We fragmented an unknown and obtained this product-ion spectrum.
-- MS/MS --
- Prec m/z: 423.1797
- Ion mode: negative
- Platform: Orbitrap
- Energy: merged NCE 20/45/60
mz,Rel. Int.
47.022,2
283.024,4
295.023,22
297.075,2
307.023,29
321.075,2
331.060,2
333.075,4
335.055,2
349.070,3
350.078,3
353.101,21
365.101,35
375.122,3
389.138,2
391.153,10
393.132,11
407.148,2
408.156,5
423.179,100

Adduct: [M-H]-
Fragments: 408.156 C24H24O6-; 393.132 C23H21O6-; 391.153 C24H23O5-; 375.122 C23H19O5-; 353.101 C20H17O6-; 333.075 C20H13O5-; 283.024 C15H7O6-
Neutral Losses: CH3 (a methyl radical) to 408.156; CH4O (methanol) to 391.153
Formula: C25H28O6
Smiles: COc1cc2oc3cc(O)c(OC)c(CC=C(C)C)c3c(=O)c2c(O)c1CC=C(C)C
Name: beta-Mangostin
Main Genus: Garcinia
